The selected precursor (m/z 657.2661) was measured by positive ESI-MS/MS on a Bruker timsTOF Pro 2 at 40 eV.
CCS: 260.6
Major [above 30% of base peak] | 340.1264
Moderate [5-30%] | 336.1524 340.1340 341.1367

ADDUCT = [2M+Na]+
NEUTRAL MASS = 317.1376
FORMULA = C16H19N3O4
